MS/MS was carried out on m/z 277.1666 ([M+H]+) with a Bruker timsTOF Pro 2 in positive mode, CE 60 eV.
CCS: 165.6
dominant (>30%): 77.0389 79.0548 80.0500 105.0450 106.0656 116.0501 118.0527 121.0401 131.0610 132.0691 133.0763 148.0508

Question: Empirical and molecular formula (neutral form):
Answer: C14H20N4O2
Question: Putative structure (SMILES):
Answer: COCC#CCN1CCCCC1c1[nH]ncc1C(N)=O
Question: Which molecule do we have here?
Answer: 5-[1-(4-methoxybut-2-yn-1-yl)piperidin-2-yl]-1H-pyrazole-4-carboxamide
